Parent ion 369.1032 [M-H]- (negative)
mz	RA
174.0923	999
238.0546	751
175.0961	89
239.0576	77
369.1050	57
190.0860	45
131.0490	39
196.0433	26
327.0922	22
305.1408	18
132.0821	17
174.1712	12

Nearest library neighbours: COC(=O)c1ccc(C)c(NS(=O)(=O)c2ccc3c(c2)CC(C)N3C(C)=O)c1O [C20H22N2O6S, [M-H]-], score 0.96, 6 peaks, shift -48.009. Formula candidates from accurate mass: C13H21F3N4OS2 (-1.1 ppm), C18H18N4O3S (+1.4 ppm), C11H21ClFN6O3P (+5.3 ppm), C17H17F3N2O4 (-9.6 ppm); 124 CHNOPSFCl formulas within 10 ppm. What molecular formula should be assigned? C18H18N4O3S. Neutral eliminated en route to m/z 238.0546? C7H5N3. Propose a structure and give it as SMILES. N1(C(C)=O)c2ccc(S(=O)(=O)Nc3cccc4cn[nH]c34)cc2CC1C. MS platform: Bruker timsTOF Pro 2. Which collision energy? 40 eV. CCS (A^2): 187.3.
